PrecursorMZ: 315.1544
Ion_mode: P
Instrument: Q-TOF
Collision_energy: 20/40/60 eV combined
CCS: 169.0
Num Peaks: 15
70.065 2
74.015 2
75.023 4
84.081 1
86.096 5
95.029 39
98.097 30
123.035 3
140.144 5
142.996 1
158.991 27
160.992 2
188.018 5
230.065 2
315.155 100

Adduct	[M+H]+
Neutral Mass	314.1464
Precursor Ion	C15H24FN2O2S+
Fragments	158.991 C6H4FO2S+; 98.097 C6H12N+; 95.029 C6H4F+
Formula	C15H23FN2O2S
Rdbe	5
Groups	tertiary amine, sulfonamide, benzene ring, piperidine, aryl fluoride
Smiles	CC(CNS(=O)(=O)c1ccc(F)cc1)CN1CCCCC1
